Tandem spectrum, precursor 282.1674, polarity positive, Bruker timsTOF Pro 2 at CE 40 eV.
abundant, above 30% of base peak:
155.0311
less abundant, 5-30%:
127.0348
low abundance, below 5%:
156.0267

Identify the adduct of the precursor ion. [M+H-H2O]+
Formula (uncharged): C16H23F2NO2
The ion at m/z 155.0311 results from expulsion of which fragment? C8H17N
Q: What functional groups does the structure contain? amide, alcohol, benzene ring, aryl fluoride
Give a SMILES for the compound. N(CC(CC)(CC)CCO)C(=O)c1cc(C)c(F)cc1F
